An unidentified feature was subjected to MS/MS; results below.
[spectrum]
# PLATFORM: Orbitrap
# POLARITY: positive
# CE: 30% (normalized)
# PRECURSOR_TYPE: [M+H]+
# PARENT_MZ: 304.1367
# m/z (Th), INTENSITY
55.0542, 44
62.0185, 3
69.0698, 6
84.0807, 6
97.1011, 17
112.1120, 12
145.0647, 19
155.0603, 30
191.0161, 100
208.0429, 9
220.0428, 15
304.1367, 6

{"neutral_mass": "303.1293", "precursor_ion": "C17H22NO2S+", "formula": "C17H21NO2S", "rdbe": "8", "smiles": "CCC1CCCCN1S(=O)(=O)c1ccc2ccccc2c1"}
